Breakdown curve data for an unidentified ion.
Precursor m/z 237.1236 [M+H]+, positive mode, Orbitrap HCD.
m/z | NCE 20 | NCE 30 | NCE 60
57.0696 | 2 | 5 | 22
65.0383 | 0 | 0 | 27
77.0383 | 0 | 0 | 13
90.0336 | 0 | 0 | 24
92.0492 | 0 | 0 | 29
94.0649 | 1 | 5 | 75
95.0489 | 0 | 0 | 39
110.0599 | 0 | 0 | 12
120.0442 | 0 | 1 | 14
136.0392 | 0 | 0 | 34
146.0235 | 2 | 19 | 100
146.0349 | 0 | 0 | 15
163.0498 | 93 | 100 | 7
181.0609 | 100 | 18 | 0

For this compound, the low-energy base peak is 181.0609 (C8H9N2O3+) and the high-energy base peak is 146.0235 (C8H4NO2+).
formula	C12H16N2O3
smiles	CC(C)(C)NC(=O)Nc1cccc(C(=O)O)c1
name	3-[(tert-butylcarbamoyl)amino]benzoic acid
